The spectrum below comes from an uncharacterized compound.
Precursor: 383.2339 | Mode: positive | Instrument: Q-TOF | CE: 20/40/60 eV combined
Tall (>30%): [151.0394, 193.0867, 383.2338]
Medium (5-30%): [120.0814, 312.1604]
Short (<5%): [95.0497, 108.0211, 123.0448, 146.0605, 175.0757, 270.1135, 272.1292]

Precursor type [M+H]+; M(neutral) = 383.2339 - 1.0073 = 382.2266 Da.
A 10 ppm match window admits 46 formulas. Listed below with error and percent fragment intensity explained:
C20H31FN2O4 -0.4 ppm, 100%
C16H30N8OS +0.8 ppm, 100%
C23H30N2O3 +2.6 ppm, 100%
Tied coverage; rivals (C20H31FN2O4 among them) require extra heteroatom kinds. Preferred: C23H30N2O3, +2.6 ppm, RDBE 10.
Which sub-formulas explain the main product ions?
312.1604 C19H22NO3+, loss of pyrrolidine (C4H9N)
193.0867 C11H13O3+, loss of C12H18N2
151.0394 C8H7O3+, loss of C15H24N2
120.0814 C8H10N+, loss of C15H21NO3
95.0497 C6H7O+, loss of C17H24N2O2
Fragment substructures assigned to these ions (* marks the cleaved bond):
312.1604 *Cc1ccc(C)c(NC(=O)c2ccc(OC)cc2OC(C)C)c1
193.0867 *C(=O)c1ccc(OC)cc1OC(C)C
151.0394 *Oc1cc(OC)ccc1C(*)=O
120.0814 *Cc1ccc(C)c(N*)c1
Taken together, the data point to Cc1ccc(CN2CCCC2)cc1NC(=O)c1ccc(OC)cc1OC(C)C (C23H30N2O3).
